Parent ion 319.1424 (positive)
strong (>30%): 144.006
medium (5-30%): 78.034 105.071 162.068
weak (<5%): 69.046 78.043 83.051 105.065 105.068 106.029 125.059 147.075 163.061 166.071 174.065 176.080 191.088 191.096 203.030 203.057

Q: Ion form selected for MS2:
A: [M+Na]+
Q: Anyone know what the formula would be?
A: C18H20N2O2
Q: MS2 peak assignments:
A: 191.096 C11H13NO2+, 144.006 C6H3NNaO2+, 106.029 C6H4NO+, 105.071 C8H9+, 78.034 C5H4N+
Q: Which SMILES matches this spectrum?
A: O=C(c1cccnc1O)N1CCCC1CCc1ccccc1
Q: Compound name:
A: 3-[2-(2-phenylethyl)pyrrolidine-1-carbonyl]pyridin-2-ol
Q: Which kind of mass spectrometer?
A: Bruker timsTOF Pro 2
Q: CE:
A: 40 eV
Q: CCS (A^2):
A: 170.3
